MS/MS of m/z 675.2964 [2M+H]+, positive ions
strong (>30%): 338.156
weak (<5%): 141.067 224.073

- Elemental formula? C16H23N3O3S
- Which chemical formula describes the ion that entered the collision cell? C32H47N6O6S2+
- SMILES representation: Cc1cc(NC(=O)C(C)(C)C)sc1C(=O)N1CCNC(=O)C1C
- Instrument: Bruker timsTOF Pro 2
- Collision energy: 20 eV
- Collision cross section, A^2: 254.3
